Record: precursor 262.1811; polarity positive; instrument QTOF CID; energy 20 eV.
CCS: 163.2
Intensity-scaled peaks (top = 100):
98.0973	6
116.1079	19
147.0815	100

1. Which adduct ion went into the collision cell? [M+H]+
2. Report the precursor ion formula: C16H24NO2+
3. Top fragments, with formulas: 147.0815 C10H11O+; 116.1079 C6H14NO+; 98.0973 C6H12N+
4. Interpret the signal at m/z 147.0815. C10H11O+
5. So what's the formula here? C16H23NO2
6. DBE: 6
7. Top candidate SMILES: Oc1cccc2c1CCCC2NC1CCCCC1O
